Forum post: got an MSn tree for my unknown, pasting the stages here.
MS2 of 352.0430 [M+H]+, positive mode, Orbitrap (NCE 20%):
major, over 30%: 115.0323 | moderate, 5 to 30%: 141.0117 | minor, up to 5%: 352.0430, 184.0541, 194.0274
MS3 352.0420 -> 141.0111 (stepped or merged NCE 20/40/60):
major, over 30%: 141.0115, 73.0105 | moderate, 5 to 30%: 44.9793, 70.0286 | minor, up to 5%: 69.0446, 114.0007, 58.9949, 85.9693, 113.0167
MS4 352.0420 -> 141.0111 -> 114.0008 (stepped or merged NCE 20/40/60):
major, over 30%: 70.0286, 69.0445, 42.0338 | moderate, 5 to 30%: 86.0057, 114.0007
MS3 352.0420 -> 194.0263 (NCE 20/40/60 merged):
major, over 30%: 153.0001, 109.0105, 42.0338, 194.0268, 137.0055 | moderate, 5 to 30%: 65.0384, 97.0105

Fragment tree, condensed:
C14H14N3O4S2+ -(C9H9NO3S)-> C5H5N2OS+ -(CHN)-> C4H4NOS+
C14H14N3O4S2+ -(C5H6N2O2S)-> C9H8NO2S+
Formula	C14H13N3O4S2
Class	Organoheterocyclic compounds / Benzothiazines
Smiles	Cc1cnc(NC(=O)C2=C(O)c3ccccc3S(=O)(=O)N2C)s1
Name	meloxicam
